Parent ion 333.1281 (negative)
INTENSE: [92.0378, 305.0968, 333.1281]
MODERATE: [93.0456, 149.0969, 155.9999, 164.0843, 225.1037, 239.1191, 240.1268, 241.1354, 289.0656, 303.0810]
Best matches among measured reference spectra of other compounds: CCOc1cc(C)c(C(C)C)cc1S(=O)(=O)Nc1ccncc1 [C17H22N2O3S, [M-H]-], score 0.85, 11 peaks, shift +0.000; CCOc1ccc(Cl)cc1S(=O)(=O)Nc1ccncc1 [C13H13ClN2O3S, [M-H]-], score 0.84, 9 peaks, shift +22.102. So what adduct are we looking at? [M-H]-. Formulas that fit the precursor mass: C8H24FN6O3PS (+0.5 ppm), C17H22N2O3S (+0.8 ppm), C12H25F3N2OS2 (-2.0 ppm), C10H16F6N6 (+3.9 ppm); 33 CHNOPSFCl formulas within 5 ppm. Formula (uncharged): C17H22N2O3S. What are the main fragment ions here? 305.0968 C15H17N2O3S-, 93.0456 C5H5N2-, 92.0378 C5H4N2-. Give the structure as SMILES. CCOc1ccc(C(C)(C)C)cc1S(=O)(=O)Nc1ccncc1. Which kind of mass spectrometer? Orbitrap ID-X. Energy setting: 45% (normalized).
